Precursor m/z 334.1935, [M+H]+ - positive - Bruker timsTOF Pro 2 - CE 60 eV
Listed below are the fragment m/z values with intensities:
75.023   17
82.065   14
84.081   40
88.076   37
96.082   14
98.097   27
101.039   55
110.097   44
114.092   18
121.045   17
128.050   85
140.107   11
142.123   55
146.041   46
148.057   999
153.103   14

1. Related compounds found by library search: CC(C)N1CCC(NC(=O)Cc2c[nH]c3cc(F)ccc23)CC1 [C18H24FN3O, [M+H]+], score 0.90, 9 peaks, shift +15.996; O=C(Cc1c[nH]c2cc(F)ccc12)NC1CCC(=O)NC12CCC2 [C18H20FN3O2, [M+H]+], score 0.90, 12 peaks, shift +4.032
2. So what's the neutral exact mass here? 333.1853
3. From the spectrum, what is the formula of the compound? C18H24FN3O2
4. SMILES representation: COCCN1CCC(NC(=O)Cc2c[nH]c3cc(F)ccc23)CC1
